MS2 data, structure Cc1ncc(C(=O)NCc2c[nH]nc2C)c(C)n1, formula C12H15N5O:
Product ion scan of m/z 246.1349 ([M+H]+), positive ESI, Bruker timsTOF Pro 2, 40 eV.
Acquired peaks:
strong (>30%): 94.029 95.061 [C5H7N2+] 135.056 [C7H7N2O+]
medium (5-30%): 66.035 [C4H4N+] 68.050 80.050 [C5H6N+] 107.061 [C6H7N2+] 152.082 [C7H10N3O+]
Collision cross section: 163.5
